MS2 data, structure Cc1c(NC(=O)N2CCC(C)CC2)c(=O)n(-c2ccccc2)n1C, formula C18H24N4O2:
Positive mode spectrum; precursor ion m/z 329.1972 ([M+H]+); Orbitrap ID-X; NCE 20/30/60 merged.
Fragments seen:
<5%: 83.0851, 104.0490, 111.0549, 126.0911
5-30%: 55.0539, 83.0600, 100.1118, 132.0441, 329.1972
>30%: 56.0492, 230.0925
